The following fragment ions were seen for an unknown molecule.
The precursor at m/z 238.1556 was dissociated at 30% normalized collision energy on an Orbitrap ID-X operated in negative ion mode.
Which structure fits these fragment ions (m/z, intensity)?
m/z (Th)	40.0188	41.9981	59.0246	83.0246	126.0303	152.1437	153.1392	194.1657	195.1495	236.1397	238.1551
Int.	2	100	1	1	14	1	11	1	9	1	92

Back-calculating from [M-H]-, 238.1556 + 1.0073 yields a neutral mass of 239.1629 Da.
Note: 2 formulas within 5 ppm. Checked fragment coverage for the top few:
C7H22ClN7 +1.5 ppm, 0%
C12H21N3O2 -2.1 ppm, 100%
C7H22ClN7 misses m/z 41.9981; C12H21N3O2 gets it as CNO-.
Top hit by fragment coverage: C12H21N3O2 [-2.1 ppm, RDBE 4]
Subformula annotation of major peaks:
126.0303 C4H4N3O2-, loss of C8H16
41.9981 CNO-, loss of C11H20N2O; cyanate
Substructures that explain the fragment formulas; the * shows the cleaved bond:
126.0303 *Nc1cc(=O)[nH]c(=O)[nH]1
Is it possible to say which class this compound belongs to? Organoheterocyclic compounds > Diazines > Pyrimidines and pyrimidine derivatives
So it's CCCCCCCCNc1cc(=O)[nH]c(=O)[nH]1, which fits C12H21N3O2.
